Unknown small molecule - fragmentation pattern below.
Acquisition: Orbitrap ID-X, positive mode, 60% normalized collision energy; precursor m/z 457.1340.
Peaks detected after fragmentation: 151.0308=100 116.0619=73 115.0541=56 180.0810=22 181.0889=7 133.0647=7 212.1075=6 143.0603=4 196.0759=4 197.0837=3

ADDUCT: [M+H]+
FORMULA: C24H25ClN2O3S
SMILES: c1(Cl)ccc(C=CCN(C)Cc2ccccc2NS(=O)(=O)c2ccc(OC)cc2)cc1
NAME: kn-92
